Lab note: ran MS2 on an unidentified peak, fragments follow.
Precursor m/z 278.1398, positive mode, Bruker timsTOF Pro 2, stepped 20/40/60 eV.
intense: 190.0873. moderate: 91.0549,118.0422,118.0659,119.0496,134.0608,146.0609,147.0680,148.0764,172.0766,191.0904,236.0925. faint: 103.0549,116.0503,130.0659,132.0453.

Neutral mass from [M+H]+: 278.1398 - 1.0073 = 277.1325 Da.
Candidates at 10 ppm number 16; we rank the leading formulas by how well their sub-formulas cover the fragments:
C15H19NO4 +4.0 ppm, 94%
C8H16FN7O3 +9.6 ppm, 73%
C9H20N5O3P +7.7 ppm, 69%
C10H20ClN5O2 +7.1 ppm, 62%
C10H17F2N5O2 -9.0 ppm, 58%
Chosen: C15H19NO4. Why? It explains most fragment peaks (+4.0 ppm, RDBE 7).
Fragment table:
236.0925 C12H14NO4+, loss of propene (C3H6)
190.0873 C11H12NO2+, loss of C4H8O2
172.0766 C11H10NO+, loss of C4H10O3
148.0764 C9H10NO+, loss of C6H10O3
146.0609 C9H8NO+, loss of C6H12O3
134.0608 C8H8NO+, loss of C7H12O3
119.0496 C8H7O+, loss of C7H13NO3
118.0659 C8H8N+, loss of C7H12O4
91.0549 C7H7+, loss of C8H13NO4; benzyl/tropylium
Possible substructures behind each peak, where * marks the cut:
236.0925 *OC(=O)C(C)(O)CN1Cc2ccccc2C1=O
190.0873 *C(C)(O)CN1Cc2ccccc2C1=O
172.0766 *C(*)(C)CN1Cc2ccccc2C1=O
148.0764 *CN1Cc2ccccc2C1=O
The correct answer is propan-2-yl 2-hydroxy-2-methyl-3-(1-oxo-2,3-dihydro-1H-isoindol-2-yl)propanoate, C15H19NO4, SMILES CC(C)OC(=O)C(C)(O)CN1Cc2ccccc2C1=O.
